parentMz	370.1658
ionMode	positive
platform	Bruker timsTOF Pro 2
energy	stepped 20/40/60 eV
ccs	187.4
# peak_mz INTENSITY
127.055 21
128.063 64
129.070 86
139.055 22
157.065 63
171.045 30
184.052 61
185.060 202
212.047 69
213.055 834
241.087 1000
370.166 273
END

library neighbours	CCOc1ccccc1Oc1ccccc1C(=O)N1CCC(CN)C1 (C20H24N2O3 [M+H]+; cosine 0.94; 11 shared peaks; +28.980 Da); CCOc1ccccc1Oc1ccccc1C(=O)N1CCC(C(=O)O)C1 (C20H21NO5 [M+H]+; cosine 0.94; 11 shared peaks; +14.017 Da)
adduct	[M+H]+
formula	C21H23NO5
groups	carboxylic acid, amide, benzene ring, piperidine
smiles	CCOc1ccccc1Oc1ccccc1C(=O)N1CCC(C(=O)O)CC1
name	1-[2-(2-ethoxyphenoxy)benzoyl]piperidine-4-carboxylic acid
